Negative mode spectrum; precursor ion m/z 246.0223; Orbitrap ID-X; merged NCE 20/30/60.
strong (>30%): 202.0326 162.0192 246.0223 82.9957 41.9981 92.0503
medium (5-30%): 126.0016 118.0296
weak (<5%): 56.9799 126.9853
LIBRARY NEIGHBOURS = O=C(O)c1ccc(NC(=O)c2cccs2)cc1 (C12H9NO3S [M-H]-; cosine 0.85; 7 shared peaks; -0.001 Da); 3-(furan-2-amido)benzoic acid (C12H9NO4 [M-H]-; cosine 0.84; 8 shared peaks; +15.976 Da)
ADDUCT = [M-H]-
NEUTRAL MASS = 247.0303
FORMULA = C12H9NO3S
NEUTRAL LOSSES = CO2 (carbon dioxide) to 202.0326
SMILES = O=C(Nc1cccc(C(=O)O)c1)c1cccs1
